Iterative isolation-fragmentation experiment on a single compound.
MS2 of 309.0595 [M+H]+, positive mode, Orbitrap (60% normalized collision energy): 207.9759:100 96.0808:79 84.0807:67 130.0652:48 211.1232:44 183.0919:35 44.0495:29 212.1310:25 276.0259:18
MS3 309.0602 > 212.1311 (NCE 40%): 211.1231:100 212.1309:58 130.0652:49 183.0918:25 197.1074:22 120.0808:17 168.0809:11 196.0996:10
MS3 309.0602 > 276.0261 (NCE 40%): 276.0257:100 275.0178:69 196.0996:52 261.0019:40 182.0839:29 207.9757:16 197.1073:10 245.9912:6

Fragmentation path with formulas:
C14H18BrN2O+ -(BrH2O)-> C14H16N2+
C14H18BrN2O+ -(CH5O)-> C13H13BrN2+
Q: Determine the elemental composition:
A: C14H17BrN2O
Q: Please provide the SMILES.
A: CN1CCCC1C(O)c1c[nH]c2ccc(Br)cc12
